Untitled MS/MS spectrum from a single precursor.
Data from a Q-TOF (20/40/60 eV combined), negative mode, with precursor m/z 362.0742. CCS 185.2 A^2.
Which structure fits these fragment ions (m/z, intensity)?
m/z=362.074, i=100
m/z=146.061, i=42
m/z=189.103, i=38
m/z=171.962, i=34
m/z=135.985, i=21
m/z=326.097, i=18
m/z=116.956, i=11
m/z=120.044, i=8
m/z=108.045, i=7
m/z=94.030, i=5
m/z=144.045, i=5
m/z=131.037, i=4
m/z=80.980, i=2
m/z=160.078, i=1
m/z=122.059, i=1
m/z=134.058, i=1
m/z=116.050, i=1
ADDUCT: [M-H]-
NEUTRAL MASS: 363.0808
FRAGMENTS: 326.097 C17H16N3O2S-, 189.103 C11H13N2O-, 171.962 C6H3ClNOS-, 146.061 C9H8NO-, 135.985 C6H2NOS-
FORMULA: C17H18ClN3O2S
GROUPS: urea, pyridine, piperidine, thiophene, aryl chloride
SMILES: O=C(NCc1ccc(Cl)s1)N1CC2CC(C1)c1cccc(=O)n1C2
